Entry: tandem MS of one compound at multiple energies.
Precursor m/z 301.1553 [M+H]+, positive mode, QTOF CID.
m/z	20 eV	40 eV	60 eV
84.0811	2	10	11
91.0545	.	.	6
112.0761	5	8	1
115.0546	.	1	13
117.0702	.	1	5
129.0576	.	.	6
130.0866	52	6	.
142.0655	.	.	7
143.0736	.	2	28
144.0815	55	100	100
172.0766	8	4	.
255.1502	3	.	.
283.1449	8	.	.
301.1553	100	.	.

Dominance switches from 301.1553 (C17H21N2O3+) to 144.0815 (C10H10N+) across the collision energy range.
fragments: 144.0815 C10H10N+, 143.0736 C10H9N+, 130.0866 C6H12NO2+, 115.0546 C9H7+, 84.0811 C5H10N+
formula: C17H20N2O3
smiles: Cc1cccc2[nH]cc(CC(=O)N3CCCC(C(=O)O)C3)c12
name: 1-[2-(4-methyl-1H-indol-3-yl)acetyl]piperidine-3-carboxylic acid
